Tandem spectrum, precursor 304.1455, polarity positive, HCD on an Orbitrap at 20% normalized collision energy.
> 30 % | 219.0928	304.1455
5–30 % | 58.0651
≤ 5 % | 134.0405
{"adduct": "[M+H]+", "formula": "C16H18FN3O2", "fragments": "219.0928 C12H12FN2O+; 134.0405 C8H5FN+; 58.0651 C3H8N+", "rdbe": "9", "smiles": "N#Cc1ccc(CN2CCOC(C(=O)NC3CC3)C2)c(F)c1"}
